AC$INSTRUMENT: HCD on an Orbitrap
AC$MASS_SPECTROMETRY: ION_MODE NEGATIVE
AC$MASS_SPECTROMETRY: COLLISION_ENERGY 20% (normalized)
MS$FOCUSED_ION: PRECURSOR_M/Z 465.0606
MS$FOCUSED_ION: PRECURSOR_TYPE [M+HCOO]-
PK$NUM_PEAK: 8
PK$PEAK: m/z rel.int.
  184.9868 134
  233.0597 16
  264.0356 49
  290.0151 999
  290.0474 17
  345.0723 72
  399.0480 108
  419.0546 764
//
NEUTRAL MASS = 420.0623
CANDIDATE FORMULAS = C17H18ClFO9 (+0.1 ppm), C19H15ClF2N4OS (+0.2 ppm), C12H17N6O7PS (+1.6 ppm), C26H12O6 (-2.4 ppm), C16H16ClF3N4O2S (-2.5 ppm); 153 CHNOPSFCl formulas within 5 ppm
FORMULA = C19H15ClF2N4OS
SMILES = C(Nc1cc(SCC(=O)Nc2cc(F)ccc2F)ncn1)c1ccc(Cl)cc1
